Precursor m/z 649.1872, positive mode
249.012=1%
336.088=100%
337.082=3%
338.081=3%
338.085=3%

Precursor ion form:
[2M+Na]+
What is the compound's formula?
C14H19NO5S
Instrument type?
Bruker timsTOF Pro 2
Which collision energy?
40 eV
Collision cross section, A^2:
251.3
